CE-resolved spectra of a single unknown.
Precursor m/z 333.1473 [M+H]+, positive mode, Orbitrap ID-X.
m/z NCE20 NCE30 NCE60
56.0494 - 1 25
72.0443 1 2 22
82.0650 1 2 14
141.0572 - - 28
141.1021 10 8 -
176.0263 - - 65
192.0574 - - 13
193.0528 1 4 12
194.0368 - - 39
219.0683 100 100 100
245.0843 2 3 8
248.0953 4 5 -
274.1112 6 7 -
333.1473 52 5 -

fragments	219.0683 C12H12ClN2+; 193.0528 C10H10ClN2+; 176.0263 C10H7ClN+; 141.1021 C7H13N2O+; 141.0572 C10H7N+; 82.0650 C5H8N+; 72.0443 C3H6NO+; 56.0494 C3H6N+
formula	C17H21ClN4O
smiles	CNC(=O)CN1CCN(c2ccc3ccc(Cl)c(C)c3n2)CC1
